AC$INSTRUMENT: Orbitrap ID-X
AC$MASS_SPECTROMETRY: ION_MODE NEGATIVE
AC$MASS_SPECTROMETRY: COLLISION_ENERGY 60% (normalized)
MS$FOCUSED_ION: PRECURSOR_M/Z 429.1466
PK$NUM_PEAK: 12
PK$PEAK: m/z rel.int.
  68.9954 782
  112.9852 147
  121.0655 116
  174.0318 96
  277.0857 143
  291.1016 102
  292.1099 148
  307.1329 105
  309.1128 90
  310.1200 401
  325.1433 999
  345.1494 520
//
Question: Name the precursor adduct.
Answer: [M+Cl]-
Question: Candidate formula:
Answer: C21H27FO6
Question: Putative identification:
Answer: triamcinolone
Question: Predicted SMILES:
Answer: CC12C=CC(=O)C=C1CCC1C3CC(O)C(O)(C(=O)CO)C3(C)CC(O)C12F
